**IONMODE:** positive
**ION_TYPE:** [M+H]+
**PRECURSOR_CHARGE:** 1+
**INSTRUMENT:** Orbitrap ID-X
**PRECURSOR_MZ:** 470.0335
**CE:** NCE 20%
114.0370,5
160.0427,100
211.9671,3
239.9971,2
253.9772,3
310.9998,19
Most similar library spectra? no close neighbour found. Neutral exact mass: 469.0266. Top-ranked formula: C19H17Cl2N3O5S. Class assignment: Carboxylic acids and derivatives / Amino acids, peptides, and analogues. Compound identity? dicloxacillin. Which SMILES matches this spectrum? Cc1onc(-c2c(Cl)cccc2Cl)c1C(=O)NC1C(=O)N2C1SC(C)(C)C2C(=O)O.
